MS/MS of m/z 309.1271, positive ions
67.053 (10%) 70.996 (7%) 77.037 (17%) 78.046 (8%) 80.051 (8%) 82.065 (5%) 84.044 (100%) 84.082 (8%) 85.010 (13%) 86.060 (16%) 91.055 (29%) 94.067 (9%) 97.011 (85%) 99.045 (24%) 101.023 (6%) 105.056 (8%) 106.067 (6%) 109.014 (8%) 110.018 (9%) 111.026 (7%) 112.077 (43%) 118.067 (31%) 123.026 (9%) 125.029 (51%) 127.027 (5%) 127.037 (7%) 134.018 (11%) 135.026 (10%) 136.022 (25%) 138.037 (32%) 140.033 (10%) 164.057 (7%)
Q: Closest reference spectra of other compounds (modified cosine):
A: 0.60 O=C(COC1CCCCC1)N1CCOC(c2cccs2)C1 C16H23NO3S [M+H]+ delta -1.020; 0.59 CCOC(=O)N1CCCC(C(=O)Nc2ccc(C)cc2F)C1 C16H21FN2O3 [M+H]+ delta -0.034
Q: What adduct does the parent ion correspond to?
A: [M+H]+
Q: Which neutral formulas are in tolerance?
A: C15H20N2O3S (+1.2 ppm), C15H18ClFN4 (-1.9 ppm), C12H18F6O2 (-4.1 ppm); 43 CHNOPSFCl formulas within 10 ppm
Q: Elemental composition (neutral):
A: C15H20N2O3S
Q: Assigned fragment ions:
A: 138.037 C7H8NS+, 125.029 C6H7NS+, 112.077 C6H10NO+, 97.011 C5H5S+, 84.044 C4H6NO+
Q: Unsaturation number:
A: 7
Q: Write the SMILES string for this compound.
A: CCN1CC(C(=O)N2CCOC(c3cccs3)C2)CC1=O
Q: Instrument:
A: Bruker timsTOF Pro 2
Q: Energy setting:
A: 60 eV
Q: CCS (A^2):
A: 171.0
